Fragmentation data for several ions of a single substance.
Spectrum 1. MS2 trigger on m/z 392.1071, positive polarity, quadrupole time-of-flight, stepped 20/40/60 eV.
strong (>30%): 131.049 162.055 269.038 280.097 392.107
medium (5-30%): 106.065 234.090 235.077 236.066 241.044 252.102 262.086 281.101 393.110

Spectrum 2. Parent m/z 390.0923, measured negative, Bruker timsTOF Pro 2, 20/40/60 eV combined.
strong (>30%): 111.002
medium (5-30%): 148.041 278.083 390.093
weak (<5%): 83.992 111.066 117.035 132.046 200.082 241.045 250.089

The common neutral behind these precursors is 391.0998 from 392.1071 as [M+H]+, 391.0996 from 390.0923 as [M-H]-.
1. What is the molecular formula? C21H17N3O3S
2. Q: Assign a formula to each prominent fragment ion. from the [M-H]- precursor, 278.083 C17H12NO3-, 148.041 C8H6NO2-, 132.046 C8H6NO-, 111.002 C4H3N2S-
3. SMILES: c1c(C)ccc(NC(=O)c2oc3ccccc3c2CSc2ncccn2)c1O
